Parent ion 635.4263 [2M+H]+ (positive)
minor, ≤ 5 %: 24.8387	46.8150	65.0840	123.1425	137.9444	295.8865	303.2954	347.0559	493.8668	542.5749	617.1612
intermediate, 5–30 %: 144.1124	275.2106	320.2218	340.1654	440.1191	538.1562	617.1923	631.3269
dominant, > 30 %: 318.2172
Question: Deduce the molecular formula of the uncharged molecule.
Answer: C18H27N3O2
Question: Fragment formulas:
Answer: 318.2172 C18H28N3O2+, 275.2106 C17H27N2O+, 144.1124 C6H14N3O+
Question: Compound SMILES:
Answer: CC(C)C(CC(=O)N1CCCN(C(N)=O)CC1)c1ccccc1
Question: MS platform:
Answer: Bruker timsTOF Pro 2
Question: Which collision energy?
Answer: 20/40/60 eV combined
Question: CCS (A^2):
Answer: 234.6
